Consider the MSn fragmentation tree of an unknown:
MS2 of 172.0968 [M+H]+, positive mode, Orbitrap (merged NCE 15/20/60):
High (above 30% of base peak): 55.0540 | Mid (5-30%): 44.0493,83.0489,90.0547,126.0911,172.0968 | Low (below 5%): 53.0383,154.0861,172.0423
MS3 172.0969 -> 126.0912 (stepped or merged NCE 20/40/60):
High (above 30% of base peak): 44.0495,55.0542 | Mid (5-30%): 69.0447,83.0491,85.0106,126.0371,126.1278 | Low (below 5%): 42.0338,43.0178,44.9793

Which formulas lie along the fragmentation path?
C8H14NO3+ -(CH2O2)-> C7H12NO+
formula: C8H13NO3
name: 2-(cyclobutylformamido)propanoic acid
smiles: CC(NC(=O)C1CCC1)C(=O)O
